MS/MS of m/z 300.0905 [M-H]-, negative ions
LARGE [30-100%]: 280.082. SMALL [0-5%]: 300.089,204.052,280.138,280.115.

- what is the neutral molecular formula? C14H12FN5O2
- What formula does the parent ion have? C14H11FN5O2-
- Annotated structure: Cc1nc2nc(NC(=O)c3ccccc3F)[nH]n2c(=O)c1C
- Instrument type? Orbitrap ID-X
- CE: NCE 30%
